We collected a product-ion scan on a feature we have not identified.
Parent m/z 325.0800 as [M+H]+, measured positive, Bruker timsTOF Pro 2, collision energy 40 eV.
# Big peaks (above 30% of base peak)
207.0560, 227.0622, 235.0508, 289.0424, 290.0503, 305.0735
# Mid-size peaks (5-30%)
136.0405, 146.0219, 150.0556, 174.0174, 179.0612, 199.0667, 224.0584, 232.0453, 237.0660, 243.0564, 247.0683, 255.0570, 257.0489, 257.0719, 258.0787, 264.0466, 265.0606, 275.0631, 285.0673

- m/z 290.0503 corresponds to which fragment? C14H8F2N2O3+
- Formula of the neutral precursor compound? C15H11F3N2O3
- IHD? 10
- Substructures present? amide; benzene ring; pyridine; trifluoromethyl
- Translate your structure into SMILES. CN(C(=O)c1cccnc1C(F)(F)F)c1ccc2c(c1)OCO2
